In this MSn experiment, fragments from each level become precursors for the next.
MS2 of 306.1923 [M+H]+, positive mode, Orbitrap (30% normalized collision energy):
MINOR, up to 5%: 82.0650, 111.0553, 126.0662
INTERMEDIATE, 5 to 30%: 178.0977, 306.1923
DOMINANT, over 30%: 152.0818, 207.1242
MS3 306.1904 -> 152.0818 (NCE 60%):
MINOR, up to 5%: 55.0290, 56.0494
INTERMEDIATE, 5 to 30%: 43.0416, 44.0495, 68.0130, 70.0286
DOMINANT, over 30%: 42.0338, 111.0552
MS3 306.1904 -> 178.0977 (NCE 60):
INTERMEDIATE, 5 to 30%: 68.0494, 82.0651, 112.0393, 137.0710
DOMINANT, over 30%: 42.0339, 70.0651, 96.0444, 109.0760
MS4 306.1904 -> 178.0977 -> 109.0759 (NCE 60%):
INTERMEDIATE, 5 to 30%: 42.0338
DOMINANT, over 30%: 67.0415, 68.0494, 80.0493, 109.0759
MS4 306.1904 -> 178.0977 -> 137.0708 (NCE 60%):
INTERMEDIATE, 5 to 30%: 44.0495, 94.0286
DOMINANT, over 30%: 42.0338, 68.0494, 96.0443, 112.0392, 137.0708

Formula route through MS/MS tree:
C15H24N5O2+ -(C8H14N2O)-> C7H10N3O+
C15H24N5O2+ -(C6H12N2O)-> C9H12N3O+ -(C3H3NO)-> C6H9N2+
C15H24N5O2+ -(C6H12N2O)-> C9H12N3O+ -(C2H3N)-> C7H9N2O+
Formula	C15H23N5O2
Smiles	COc1cc(N2CCN(CC(=O)N3CCCC3)CC2)ncn1
